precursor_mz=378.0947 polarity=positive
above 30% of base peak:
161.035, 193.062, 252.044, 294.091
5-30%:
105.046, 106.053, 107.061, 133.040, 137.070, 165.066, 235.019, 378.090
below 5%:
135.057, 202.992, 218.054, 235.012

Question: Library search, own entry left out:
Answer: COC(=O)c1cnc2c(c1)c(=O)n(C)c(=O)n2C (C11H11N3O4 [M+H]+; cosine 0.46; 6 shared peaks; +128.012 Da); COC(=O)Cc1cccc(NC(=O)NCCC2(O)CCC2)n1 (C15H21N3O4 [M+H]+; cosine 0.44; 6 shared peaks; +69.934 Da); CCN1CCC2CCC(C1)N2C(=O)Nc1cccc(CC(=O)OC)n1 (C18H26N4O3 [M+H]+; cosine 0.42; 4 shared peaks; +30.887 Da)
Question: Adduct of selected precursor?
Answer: [M+H]+
Question: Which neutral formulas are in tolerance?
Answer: C15H19ClF2N3O2P (+0.7 ppm), C17H19N3O3S2 (+1.7 ppm), C16H24ClNO3S2 (-3.2 ppm), C16H14F2N5O2P (+5.6 ppm), C13H23Cl2F2N3OS (-8.7 ppm); 136 CHNOPSFCl formulas within 10 ppm
Question: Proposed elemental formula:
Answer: C17H19N3O3S2
Question: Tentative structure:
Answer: CCCSc1nc2c(c(=O)[nH]1)C(c1cccs1)C(C(=O)OC)=C(C)N2
Question: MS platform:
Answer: Bruker timsTOF Pro 2
Question: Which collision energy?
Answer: 20/40/60 eV combined
Question: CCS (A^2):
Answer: 280.2
